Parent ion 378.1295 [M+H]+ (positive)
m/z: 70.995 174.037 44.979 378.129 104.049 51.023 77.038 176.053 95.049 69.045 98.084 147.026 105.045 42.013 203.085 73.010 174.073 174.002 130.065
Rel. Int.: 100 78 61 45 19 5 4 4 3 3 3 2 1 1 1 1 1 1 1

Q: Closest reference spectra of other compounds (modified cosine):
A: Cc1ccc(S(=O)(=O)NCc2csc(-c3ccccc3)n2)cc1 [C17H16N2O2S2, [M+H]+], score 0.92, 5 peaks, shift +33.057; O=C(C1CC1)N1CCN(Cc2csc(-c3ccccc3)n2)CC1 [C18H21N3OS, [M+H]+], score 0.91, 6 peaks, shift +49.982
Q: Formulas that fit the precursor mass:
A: C17H25ClFNO3S (-1.5 ppm), C10H25ClN5O6P (-2.3 ppm), C18H23N3O2S2 (-2.5 ppm), C14H20FN3O8 (-3.2 ppm); 54 CHNOPSFCl formulas within 5 ppm
Q: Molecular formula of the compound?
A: C18H23N3O2S2
Q: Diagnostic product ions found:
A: 77.038 = phenyl
Q: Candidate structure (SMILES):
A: O=S(=O)(C1CC1)N1CCCN(Cc2csc(-c3ccccc3)n2)CC1
Q: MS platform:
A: Orbitrap ID-X, MSn scans merged into one pseudo-MS2
Q: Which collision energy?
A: stepped or merged NCE 20/40/45/60
